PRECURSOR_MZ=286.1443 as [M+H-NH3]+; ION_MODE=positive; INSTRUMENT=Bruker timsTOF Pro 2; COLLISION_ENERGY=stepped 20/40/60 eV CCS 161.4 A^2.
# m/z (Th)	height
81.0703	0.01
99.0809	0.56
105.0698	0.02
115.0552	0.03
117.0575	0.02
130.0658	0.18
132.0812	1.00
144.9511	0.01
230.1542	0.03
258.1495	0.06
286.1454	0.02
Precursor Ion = C17H20NO3+
Fragments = 132.0812 C9H10N+; 130.0658 C9H8N+; 99.0809 C6H11O+
Formula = C17H22N2O3
Smiles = CC1CC(C)C(C(=O)N2Cc3ccccc3CC2C(N)=O)O1
